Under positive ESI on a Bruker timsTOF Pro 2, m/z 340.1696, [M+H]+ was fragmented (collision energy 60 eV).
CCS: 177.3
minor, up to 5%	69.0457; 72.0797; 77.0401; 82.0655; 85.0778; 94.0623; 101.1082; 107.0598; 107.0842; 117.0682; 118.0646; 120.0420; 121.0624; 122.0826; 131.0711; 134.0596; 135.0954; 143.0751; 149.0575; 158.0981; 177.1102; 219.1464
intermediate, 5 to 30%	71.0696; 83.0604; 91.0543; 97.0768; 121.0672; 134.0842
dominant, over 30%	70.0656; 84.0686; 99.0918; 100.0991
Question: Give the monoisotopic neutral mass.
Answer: 339.1617
Question: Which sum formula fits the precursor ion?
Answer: C16H26N3O3S+
Question: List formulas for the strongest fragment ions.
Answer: 100.0991 C5H12N2+; 99.0918 C5H11N2+; 84.0686 C4H8N2+; 83.0604 C4H7N2+; 70.0656 C4H8N+
Question: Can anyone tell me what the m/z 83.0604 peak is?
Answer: C4H7N2+
Question: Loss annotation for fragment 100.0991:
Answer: C11H14NO3S
Question: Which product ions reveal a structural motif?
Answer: 77.0401 = phenyl
Question: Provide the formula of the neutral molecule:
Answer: C16H25N3O3S
Question: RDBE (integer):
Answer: 6
Question: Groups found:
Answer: amide, tertiary amine, sulfonamide, benzene ring, piperazine
Question: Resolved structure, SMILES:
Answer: CN1CCN(S(=O)(=O)c2cccc(NC(=O)C(C)(C)C)c2)CC1
